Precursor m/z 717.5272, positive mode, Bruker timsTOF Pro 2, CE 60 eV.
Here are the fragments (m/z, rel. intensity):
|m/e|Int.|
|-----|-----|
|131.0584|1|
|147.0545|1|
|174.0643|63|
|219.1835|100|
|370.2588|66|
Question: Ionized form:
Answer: [2M+Na]+
Question: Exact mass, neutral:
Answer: 347.2685
Question: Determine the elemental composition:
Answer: C19H33N5O
Question: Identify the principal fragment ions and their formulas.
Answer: 370.2588 C19H33N5NaO+; 219.1835 C12H24N2Na+; 174.0643 C7H9N3NaO+
Question: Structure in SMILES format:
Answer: CC(NC(=O)N1CCCN(CC2CCCCC2)CC1)c1ccn(C)n1
Question: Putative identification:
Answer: 4-(cyclohexylmethyl)-N-[1-(1-methyl-1H-pyrazol-3-yl)ethyl]-1,4-diazepane-1-carboxamide
